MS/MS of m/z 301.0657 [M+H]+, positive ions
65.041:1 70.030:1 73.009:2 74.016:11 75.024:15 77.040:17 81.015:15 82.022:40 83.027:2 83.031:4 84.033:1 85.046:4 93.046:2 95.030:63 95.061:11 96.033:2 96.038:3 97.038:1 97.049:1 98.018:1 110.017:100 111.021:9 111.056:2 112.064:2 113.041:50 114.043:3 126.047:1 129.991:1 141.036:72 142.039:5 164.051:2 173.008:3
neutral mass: 300.0580
formula: C12H13FN2O4S
fragments: 113.041 C6H6FO+; 110.017 C6H3FO+; 95.030 C6H4F+
rdbe: 7
smiles: COc1ccc(S(=O)(=O)Nc2onc(C)c2C)c(F)c1
instrument: Bruker timsTOF Pro 2
collision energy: 60 eV
ccs: 166.0
